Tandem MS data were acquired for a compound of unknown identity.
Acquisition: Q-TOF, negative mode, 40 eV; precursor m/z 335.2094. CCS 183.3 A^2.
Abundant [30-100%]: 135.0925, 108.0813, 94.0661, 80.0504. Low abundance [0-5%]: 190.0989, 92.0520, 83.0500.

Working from [M-H]-: M = 335.2094 + 1.0073 = 336.2167 Da.
With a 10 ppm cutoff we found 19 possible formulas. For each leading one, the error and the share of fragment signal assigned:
C17H28N4O3 +1.6 ppm, 100%
C15H25FN8 -5.8 ppm, 100%
C13H24N10O +9.6 ppm, 100%
Spectrum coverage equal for C17H28N4O3 and C15H25FN8. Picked C17H28N4O3, +1.6 ppm, RDBE 6.
The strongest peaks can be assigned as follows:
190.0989 C10H12N3O-, loss of C7H15NO2
135.0925 C8H11N2-, loss of C9H16N2O3
108.0813 C7H10N-, loss of C10H17N3O3
94.0661 C6H8N-, loss of C11H19N3O3
80.0504 C5H6N-, loss of C12H21N3O3
Note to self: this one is c1(C2CCC2)cnn(C)c1CNC(=O)N1CCCC(CO)(OC)C1, C17H28N4O3.
